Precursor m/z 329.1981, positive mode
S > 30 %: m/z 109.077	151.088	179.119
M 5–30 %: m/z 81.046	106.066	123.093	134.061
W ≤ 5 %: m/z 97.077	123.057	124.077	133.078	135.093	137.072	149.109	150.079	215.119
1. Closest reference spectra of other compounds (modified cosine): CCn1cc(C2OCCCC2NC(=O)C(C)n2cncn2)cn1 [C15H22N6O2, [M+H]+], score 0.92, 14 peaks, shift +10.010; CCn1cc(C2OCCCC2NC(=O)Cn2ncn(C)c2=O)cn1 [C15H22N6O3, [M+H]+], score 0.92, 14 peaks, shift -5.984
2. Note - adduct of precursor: [M+H]+
3. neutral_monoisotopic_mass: 328.1899
4. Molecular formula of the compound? C18H24N4O2
5. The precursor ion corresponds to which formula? C18H25N4O2+
6. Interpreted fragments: 179.119 C10H15N2O+, 151.088 C8H11N2O+, 134.061 C8H8NO+, 124.077 C7H10NO+, 123.093 C7H11N2+, 109.077 C6H9N2+, 106.066 C7H8N+, 81.046 C4H5N2+
7. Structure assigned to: 4-ethyl-N-[(2R,3S)-2-(1-ethyl-1H-pyrazol-4-yl)oxan-3-yl]pyridine-2-carboxamide
8. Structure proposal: CCc1ccnc(C(=O)NC2CCCOC2c2cnn(CC)c2)c1
9. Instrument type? Bruker timsTOF Pro 2
10. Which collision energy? 40 eV
11. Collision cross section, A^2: 183.9
